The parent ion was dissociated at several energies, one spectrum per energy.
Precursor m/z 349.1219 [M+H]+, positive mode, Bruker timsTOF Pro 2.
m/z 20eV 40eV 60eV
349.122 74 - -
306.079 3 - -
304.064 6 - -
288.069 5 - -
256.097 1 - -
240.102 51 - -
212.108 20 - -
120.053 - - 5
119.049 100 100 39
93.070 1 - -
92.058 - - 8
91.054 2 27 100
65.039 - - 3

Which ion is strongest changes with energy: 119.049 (C8H7O+) at the low end, 91.054 (C7H7+) at the high end.
formula: C17H20N2O4S
smiles: COc1ccc(NC(=O)c2cccc(C)c2)cc1S(=O)(=O)N(C)C
